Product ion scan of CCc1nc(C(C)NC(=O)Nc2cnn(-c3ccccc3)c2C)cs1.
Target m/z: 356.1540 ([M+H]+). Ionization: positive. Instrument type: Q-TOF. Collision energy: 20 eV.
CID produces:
140.054:999[C7H10NS+] 157.080:256[C7H13N2S+] 200.082:162[C11H10N3O+] 217.109:155[C11H13N4O+] 356.155:82[C18H22N5OS+] 174.103:77[C10H12N3+] 183.059:37[C8H11N2OS+]
CCS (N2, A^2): 189.8
